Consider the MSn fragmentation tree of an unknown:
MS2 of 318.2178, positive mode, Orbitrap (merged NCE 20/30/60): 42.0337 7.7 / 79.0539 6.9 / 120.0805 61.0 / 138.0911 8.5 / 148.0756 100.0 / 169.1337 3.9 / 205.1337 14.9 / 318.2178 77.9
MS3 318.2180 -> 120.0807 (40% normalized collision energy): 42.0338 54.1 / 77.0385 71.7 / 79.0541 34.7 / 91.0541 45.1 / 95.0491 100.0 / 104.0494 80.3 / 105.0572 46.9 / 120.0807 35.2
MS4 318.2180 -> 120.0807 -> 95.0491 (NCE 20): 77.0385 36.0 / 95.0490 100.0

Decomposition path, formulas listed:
C18H28N3O2+ -(C10H18N2O2)-> C8H10N+
- How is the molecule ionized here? [M+H]+
- MolecularFormula: C18H27N3O2
- Tentative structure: CN(C)c1cccc(C(=O)N2CCCN(C3CCOC3)CC2)c1
